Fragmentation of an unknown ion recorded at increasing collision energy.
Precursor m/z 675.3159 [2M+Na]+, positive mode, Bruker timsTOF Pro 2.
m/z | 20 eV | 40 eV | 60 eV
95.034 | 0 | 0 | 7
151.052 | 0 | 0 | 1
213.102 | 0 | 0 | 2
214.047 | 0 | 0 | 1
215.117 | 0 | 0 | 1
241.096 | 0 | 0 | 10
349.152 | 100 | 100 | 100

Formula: C19H22N2O3
Smiles: Cc1ccccc1CN(C)C(=O)CNC(=O)COc1ccccc1
Name: N-({methyl[(2-methylphenyl)methyl]carbamoyl}methyl)-2-phenoxyacetamide
